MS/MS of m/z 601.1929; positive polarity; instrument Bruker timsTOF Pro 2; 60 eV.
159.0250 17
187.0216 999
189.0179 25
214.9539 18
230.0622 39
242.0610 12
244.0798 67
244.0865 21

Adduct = [2M+H]+
Formula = C16H16N2O2S
Fragments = 244.0798 C14H14NOS+, 187.0216 C11H7OS+
Smiles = CN1CCN(C(=O)c2cscc2-c2ccccc2)CC1=O
